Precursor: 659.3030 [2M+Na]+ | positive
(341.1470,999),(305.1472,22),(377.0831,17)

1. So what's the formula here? C17H22N2O4
2. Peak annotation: 341.1470 C17H22N2NaO4+
3. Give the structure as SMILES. COc1cc(OC2CC2)ccc1C(=O)NC1CCC(=O)NC1C
4. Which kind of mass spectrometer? Bruker timsTOF Pro 2
5. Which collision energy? 20 eV
6. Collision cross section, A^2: 256.4
